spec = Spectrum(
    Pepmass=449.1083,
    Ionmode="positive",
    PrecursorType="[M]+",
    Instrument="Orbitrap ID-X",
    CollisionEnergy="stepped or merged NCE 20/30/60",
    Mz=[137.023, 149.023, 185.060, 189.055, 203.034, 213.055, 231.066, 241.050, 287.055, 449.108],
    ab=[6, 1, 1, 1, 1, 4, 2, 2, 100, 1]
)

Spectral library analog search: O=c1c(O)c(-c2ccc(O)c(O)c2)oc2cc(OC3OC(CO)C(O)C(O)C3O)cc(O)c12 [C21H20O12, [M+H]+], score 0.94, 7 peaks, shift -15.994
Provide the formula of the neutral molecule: C21H21O11+
Give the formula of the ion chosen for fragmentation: C21H21O11+
Exercise: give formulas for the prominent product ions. 287.055 C15H11O6+
Natural-product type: Shikimates and Phenylpropanoids / Flavonoids / Anthocyanidins
Predicted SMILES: OCC1OC(Oc2cc3c(O)cc(O)cc3[o+]c2-c2ccc(O)c(O)c2)C(O)C(O)C1O
Organisms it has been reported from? Vitis vinifera, Vaccinium myrtillus, Allium cepa, Punica granatum and others
